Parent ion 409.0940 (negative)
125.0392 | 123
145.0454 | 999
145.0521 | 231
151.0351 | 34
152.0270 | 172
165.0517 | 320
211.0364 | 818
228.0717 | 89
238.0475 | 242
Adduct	[M-H]-
Candidate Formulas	C20H18ClF3N2O2 (+0.9 ppm), C12H19F5N4O4S (-8.4 ppm), C14H17F3N4O7 (-8.9 ppm), C21H24Cl2O4 (-9.5 ppm); 225 CHNOPSFCl formulas within 10 ppm
Formula	C20H18ClF3N2O2
Smiles	C1C(C(=O)NC(CC(N)=O)c2cccc(Cl)c2)C1c1ccc(C(F)(F)F)cc1
Instrument	Bruker timsTOF Pro 2
Collision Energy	60 eV
Ccs	200.1
